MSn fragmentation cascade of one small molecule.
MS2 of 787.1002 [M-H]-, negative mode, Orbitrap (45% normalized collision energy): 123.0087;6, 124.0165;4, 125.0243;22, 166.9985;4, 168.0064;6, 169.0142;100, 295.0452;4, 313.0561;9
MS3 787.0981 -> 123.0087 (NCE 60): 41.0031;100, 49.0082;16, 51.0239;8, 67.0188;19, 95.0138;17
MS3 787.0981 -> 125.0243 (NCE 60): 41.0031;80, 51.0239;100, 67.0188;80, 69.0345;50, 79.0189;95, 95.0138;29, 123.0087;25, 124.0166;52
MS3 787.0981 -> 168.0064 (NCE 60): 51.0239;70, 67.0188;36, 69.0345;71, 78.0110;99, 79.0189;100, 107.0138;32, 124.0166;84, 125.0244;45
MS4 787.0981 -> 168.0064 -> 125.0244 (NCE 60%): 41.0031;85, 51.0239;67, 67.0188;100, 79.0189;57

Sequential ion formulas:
C34H27O22- -(C28H24O19)-> C6H3O3-
C34H27O22- -(C28H22O19)-> C6H5O3-
C34H27O22- -(C27H23O17)-> C7H4O5-
Based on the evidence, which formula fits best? C34H28O22
Molecule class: Phenylpropanoids and polyketides > Tannins
Write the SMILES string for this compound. O=C(OCC1OC(OC(=O)c2cc(O)c(O)c(O)c2)C(O)C(OC(=O)c2cc(O)c(O)c(O)c2)C1OC(=O)c1cc(O)c(O)c(O)c1)c1cc(O)c(O)c(O)c1
Assigned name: 1,3,4,6-Tetragalloylglucose
List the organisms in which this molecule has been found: Euphorbia helioscopia, Euphorbia watanabei, Euphorbia maculata and others
